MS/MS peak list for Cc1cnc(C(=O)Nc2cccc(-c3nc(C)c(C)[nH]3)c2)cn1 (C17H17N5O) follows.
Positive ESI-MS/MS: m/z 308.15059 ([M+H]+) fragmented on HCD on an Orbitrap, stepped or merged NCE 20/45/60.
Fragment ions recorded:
below 5%	43.05403,52.01795,93.04443 [C5H5N2+],145.03947,187.11025 [C11H13N3+]
5-30%	66.03351 [C4H4N+],70.06479,95.06012 [C5H7N2+],139.05003,171.09160 [C11H11N2+],188.11811 [C11H14N3+]
above 30% of base peak	111.05500,214.09740 [C12H12N3O+],308.15045 [C17H18N5O+]
